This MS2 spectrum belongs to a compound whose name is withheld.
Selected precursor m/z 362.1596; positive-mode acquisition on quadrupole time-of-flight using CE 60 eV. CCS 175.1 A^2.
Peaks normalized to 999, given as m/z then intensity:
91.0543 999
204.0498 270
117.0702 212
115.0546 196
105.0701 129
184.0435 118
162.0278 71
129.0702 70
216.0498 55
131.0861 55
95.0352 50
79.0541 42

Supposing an [M+H]+ ion, M works out to 362.1596 - 1.0073 = 361.1523 Da.
For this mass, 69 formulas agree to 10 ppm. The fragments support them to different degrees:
C15H19F4N5O -0.7 ppm, 100%
C13H24FN7S2 +1.3 ppm, 100%
C18H18F3N5 +2.5 ppm, 100%
C17H23ClF3N3 -2.6 ppm, 100%
C11H21FN9O2P -4.6 ppm, 100%
Candidate C18H18F3N5 preferred (+2.5 ppm, RDBE 11); candidates such as C15H19F4N5O achieve the same coverage only with more heteroatom kinds.
Fragment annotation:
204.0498 C6H5F3N5+, loss of C12H14
184.0435 C6H4F2N5+, loss of C12H15F
129.0702 C10H9+, loss of C8H10F3N5
117.0702 C9H9+, loss of C9H10F3N5
115.0546 C9H7+, loss of C9H12F3N5
105.0701 C8H9+, loss of C10H10F3N5
91.0543 C7H7+, loss of C11H12F3N5; benzyl/tropylium
Everything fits CC1(Cc2ccccc2)CCCN1c1cc(C(F)(F)F)nc2ncnn12, a C18H18F3N5 molecule.
